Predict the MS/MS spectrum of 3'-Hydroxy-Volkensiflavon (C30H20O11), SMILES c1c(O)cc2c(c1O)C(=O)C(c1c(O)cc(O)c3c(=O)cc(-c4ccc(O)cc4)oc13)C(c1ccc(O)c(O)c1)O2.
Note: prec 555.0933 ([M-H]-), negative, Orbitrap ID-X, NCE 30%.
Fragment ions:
125.024 336 C6H5O3-
151.003 206 C7H3O4-
403.081 115 C23H15O7-
429.060 999 C24H13O8-
